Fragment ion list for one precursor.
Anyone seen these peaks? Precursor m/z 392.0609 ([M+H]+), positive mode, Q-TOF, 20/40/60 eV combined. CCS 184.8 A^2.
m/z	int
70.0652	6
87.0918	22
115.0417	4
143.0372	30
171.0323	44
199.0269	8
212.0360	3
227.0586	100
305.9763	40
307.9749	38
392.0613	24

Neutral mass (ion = [M+H]+): 392.0609 - 1.0073 = 391.0536 Da.
Allowing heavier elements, C17H18BrN3O3 fits at +1.2 ppm (RDBE 10).
Explained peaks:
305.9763 C13H9BrNO3+, loss of C4H10N2
143.0372 C9H5NO+, loss of C8H14BrN2O2
87.0918 C4H11N2+, loss of C13H8BrNO3
70.0652 C4H8N+, loss of C13H11BrN2O3; pyrrolinium (proline/pyrrolidine immonium)
Possible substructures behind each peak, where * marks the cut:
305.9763 *C(=O)c1c[nH]cc1-c1cc(Br)c2c(c1)OCCO2
87.0918 *N1CCC(N)C1
Formula C17H18BrN3O3 - structure NC1CCN(C(=O)c2c[nH]cc2-c2cc(Br)c3c(c2)OCCO3)C1.
